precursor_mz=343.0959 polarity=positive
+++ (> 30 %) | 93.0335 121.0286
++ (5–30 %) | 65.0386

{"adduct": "[M+H]+", "formula": "C17H15ClN4O2", "fragments": "121.0286 C7H5O2+; 93.0335 C6H5O+; 65.0386 C5H5+", "smiles": "N#Cc1nc(N2CCN(C(=O)c3cccc(O)c3)CC2)ccc1Cl", "name": "3-chloro-6-[4-(3-hydroxybenzoyl)piperazin-1-yl]pyridine-2-carbonitrile", "instrument": "Bruker timsTOF Pro 2", "collision_energy": "60 eV", "ccs": "181.2"}
